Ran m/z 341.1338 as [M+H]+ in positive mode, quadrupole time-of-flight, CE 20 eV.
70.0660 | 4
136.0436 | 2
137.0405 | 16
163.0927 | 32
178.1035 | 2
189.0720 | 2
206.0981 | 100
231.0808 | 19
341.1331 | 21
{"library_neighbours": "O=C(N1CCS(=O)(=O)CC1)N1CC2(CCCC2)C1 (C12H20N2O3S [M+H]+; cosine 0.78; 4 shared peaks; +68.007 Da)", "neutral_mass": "340.1257", "formula": "C16H21FN2O3S", "fragments": "206.0981 C12H13FNO+, 163.0927 C11H12F+, 70.0660 C4H8N+", "smiles": "Cc1cc(F)ccc1C1CCCN1C(=O)NC1CCS(=O)(=O)C1", "name": "N-(1,1-dioxo-1lambda6-thiolan-3-yl)-2-(4-fluoro-2-methylphenyl)pyrrolidine-1-carboxamide"}
